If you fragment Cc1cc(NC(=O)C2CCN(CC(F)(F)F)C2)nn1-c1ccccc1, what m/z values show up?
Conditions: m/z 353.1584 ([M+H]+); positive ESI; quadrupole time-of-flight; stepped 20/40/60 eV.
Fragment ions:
STRONG (over 30%)	152.0688 [C6H9F3N+], 174.1032, 353.1592 [C17H20F3N4O+]
MEDIUM (5 to 30%)	110.0216 [C3H3F3N+], 130.0656, 186.1029 [C11H12N3+], 224.1186 [C14H14N3+], 335.1481 [C17H18F3N4+]
